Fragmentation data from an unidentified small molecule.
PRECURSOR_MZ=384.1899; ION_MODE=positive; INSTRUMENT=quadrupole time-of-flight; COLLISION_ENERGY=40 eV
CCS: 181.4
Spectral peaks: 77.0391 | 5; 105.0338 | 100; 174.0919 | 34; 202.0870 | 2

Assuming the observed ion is [M+H]+, M is 384.1899 - 1.0073 = 383.1826 Da.
Mass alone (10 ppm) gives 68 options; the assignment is C19H24F3N3O2, error +1.5 ppm, RDBE 8.
Fragment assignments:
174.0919 C11H12NO+, loss of C8H13F3N2O
105.0338 C7H5O+, loss of C12H20F3N3O; benzoyl
77.0391 C6H5+, loss of C13H20F3N3O2; phenyl
Portions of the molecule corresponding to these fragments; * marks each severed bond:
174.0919 *C1CCCN1C(=O)c1ccccc1
105.0338 *C(=O)c1ccccc1
77.0391 *c1ccccc1
Answer: C19H24F3N3O2, c1ccccc1C(=O)N1CCCC1C(=O)N1CCCN(CC(F)(F)F)CC1
